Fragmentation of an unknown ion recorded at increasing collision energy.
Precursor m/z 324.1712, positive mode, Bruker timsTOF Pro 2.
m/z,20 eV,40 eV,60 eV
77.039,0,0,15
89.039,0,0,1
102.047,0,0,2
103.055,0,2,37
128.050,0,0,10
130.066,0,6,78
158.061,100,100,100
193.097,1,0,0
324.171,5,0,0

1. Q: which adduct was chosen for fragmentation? [M+H]+
2. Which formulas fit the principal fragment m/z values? 158.061 C10H8NO+; 130.066 C9H8N+; 77.039 C6H5+
3. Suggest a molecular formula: C19H21N3O2
4. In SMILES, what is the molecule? c1cccnc1CN(CCOC)C(=O)c1cn(C)c2ccccc12
